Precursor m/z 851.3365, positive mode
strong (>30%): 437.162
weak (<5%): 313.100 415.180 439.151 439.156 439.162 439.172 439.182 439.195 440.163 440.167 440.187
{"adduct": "[2M+Na]+", "formula": "C21H26N4O3S", "instrument": "Bruker timsTOF Pro 2", "collision_energy": "40 eV", "ccs": "276.8"}
